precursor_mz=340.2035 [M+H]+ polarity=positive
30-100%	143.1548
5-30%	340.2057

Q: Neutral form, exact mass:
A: 339.1958
Q: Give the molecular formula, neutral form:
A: C17H26FN3O3
Q: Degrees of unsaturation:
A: 6
Q: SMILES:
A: C(C)(C)N1CCCN(C(=O)Nc2cc(OC)c(OC)cc2F)CC1
Q: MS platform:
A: Orbitrap ID-X
Q: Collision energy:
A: NCE 15
